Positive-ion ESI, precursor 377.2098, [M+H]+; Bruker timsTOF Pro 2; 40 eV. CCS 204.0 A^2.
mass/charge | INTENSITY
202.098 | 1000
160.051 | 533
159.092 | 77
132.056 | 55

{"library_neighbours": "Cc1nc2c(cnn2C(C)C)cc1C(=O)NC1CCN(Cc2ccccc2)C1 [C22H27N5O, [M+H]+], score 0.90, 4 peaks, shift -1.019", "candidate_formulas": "C10H27ClF2N10O (-0.2 ppm), C10H29FN8O4S (+2.3 ppm), C23H30F2S (-2.9 ppm), C21H24N6O (+3.6 ppm), C17H32ClF3O3 (+8.8 ppm); 59 CHNOPSFCl formulas within 10 ppm", "formula": "C21H24N6O", "fragments": "202.098 C11H12N3O+; 160.051 C8H6N3O+; 159.092 C10H11N2+", "groups": "amide, benzene ring, pyridine, imidazole, pyrazole", "name": "N-[3-(1H-1,3-benzodiazol-2-yl)propyl]-6-methyl-1-(propan-2-yl)-1H-pyrazolo[3,4-b]pyridine-5-carboxamide", "smiles": "n1cc2cc(C(=O)NCCCc3nc4ccccc4[nH]3)c(C)nc2n1C(C)C"}
